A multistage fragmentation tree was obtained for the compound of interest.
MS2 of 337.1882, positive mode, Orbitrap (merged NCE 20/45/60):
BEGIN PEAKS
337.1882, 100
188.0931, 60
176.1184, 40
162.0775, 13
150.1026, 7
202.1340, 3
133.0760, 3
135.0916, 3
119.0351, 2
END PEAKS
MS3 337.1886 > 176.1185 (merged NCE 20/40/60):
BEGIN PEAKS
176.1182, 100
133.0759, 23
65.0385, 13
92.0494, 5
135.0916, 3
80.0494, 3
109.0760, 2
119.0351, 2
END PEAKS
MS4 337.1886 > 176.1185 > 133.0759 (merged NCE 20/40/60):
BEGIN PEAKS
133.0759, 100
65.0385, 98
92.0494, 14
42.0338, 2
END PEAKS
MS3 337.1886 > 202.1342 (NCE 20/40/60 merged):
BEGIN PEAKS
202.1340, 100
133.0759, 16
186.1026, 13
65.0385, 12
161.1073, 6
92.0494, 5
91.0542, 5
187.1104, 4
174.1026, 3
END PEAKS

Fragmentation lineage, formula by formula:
C17H21N8+ -(C7H7N5)-> C10H14N3+ -(C2H5N)-> C8H9N2+
C17H21N8+ -(C5H5N5)-> C12H16N3+
1. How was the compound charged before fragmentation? [M+H]+
2. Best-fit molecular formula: C17H20N8
3. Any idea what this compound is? 6-(4-{2-methyl-5H,6H,7H-cyclopenta[d]pyrimidin-4-yl}piperazin-1-yl)-9H-purine
4. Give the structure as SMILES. Cc1nc2c(c(N3CCN(c4ncnc5nc[nH]c45)CC3)n1)CCC2
